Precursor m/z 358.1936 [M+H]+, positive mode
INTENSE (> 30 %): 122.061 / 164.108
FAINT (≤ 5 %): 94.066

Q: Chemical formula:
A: C20H24FN3O2
Q: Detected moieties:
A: amide, lactam, benzene ring, aryl fluoride
Q: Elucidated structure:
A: Cc1cc(C(=O)NC2CCN(c3ccccc3F)C2=O)c(C)n1C(C)C
Q: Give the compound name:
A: N-[1-(2-fluorophenyl)-2-oxopyrrolidin-3-yl]-2,5-dimethyl-1-(propan-2-yl)-1H-pyrrole-3-carboxamide
Q: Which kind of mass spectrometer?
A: Bruker timsTOF Pro 2
Q: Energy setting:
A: 20/40/60 eV combined
Q: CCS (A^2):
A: 192.0
